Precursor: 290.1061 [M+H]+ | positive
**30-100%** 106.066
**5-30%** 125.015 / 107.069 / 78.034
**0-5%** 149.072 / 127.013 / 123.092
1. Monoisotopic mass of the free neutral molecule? 289.0982
2. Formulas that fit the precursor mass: C12H19NO5S (+1.5 ppm), C15H16ClN3O (+2.2 ppm), C13H12FN5O2 (+4.6 ppm), C10H16FN5O2S (-7.1 ppm), C10H13F6N3 (-8.8 ppm); 36 CHNOPSFCl formulas within 10 ppm
3. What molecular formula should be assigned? C15H16ClN3O
4. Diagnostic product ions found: 125.015 = chlorobenzyl
5. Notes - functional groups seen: urea; benzene ring; pyridine; aryl chloride
6. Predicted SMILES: CC(NC(=O)NCc1ccc(Cl)cc1)c1ccccn1
7. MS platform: Bruker timsTOF Pro 2
8. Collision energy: 40 eV
9. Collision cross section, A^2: 167.3
